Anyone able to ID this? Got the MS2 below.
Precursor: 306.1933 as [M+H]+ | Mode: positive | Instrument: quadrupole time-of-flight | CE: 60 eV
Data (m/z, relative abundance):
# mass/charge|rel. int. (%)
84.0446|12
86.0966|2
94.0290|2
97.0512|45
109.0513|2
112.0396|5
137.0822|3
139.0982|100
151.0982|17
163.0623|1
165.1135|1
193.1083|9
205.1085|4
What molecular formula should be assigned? C15H23N5O2
What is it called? 4-{6-methyl-4H,5H,6H,7H-[1,2,4]triazolo[1,5-a]pyrimidine-4-carbonyl}-1-(2-methylpropyl)pyrrolidin-2-one
Which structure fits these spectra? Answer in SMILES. CC(C)CN1CC(C(=O)N2CC(C)Cn3ncnc32)CC1=O
